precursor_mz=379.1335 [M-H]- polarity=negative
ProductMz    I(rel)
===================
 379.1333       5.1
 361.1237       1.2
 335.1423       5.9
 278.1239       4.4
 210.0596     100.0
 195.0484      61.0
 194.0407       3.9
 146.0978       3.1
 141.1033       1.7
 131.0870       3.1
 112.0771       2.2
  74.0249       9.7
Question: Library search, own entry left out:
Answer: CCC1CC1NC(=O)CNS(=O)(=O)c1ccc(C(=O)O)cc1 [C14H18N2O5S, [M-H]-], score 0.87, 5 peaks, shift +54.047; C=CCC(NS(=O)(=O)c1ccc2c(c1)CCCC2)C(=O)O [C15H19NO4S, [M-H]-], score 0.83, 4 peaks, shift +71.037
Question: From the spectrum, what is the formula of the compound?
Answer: C18H24N2O5S
Question: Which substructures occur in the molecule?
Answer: carboxylic acid, amide, sulfonamide, benzene ring, piperidine
Question: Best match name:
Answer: 2-{[1-(5,6,7,8-tetrahydronaphthalene-2-sulfonyl)piperidin-4-yl]formamido}acetic acid
Question: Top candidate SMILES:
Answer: O=C(O)CNC(=O)C1CCN(S(=O)(=O)c2ccc3c(c2)CCCC3)CC1
Question: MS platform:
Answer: Bruker timsTOF Pro 2
Question: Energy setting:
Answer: 40 eV
Question: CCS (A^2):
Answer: 181.7
